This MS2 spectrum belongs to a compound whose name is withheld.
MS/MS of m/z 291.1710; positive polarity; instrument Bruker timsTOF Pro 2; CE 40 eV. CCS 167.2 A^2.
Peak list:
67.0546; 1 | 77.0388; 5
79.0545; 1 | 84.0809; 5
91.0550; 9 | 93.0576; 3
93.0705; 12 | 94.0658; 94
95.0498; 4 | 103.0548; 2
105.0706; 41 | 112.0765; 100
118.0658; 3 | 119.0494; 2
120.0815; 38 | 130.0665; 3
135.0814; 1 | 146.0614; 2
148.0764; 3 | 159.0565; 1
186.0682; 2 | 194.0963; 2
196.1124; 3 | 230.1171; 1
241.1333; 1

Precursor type [M+H]+; M(neutral) = 291.1710 - 1.0073 = 290.1637 Da.
Against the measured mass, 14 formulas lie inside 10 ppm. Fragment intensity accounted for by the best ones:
C9H22N8OS 0.0 ppm, 94%
C13H23FN2O4 -1.6 ppm, 67%
C16H22N2O3 +2.3 ppm, 97%
C10H23N6O2P +5.9 ppm, 94%
C9H19FN8O2 +7.7 ppm, 95%
Candidate C16H22N2O3 preferred (+2.3 ppm, RDBE 7); candidates such as C9H19FN8O2 achieve the same coverage only with more heteroatom kinds.
Reading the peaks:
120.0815 C8H10N+, loss of C8H13NO3
112.0765 C6H10NO+, loss of C10H13NO2
105.0706 C8H9+, loss of C8H14N2O3
94.0658 C6H8N+, loss of C10H15NO3
93.0705 C7H9+, loss of C9H14N2O3
91.0550 C7H7+, loss of C9H16N2O3; benzyl/tropylium
84.0809 C5H10N+, loss of C11H13NO3
Fragmentation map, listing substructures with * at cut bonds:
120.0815 *Cc1ccccc1CN*
112.0765 *C1CC2OCCC2N1
105.0706 *Cc1ccccc1C*
So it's COCc1ccccc1CNC(=O)C1CC2OCCC2N1, which fits C16H22N2O3.
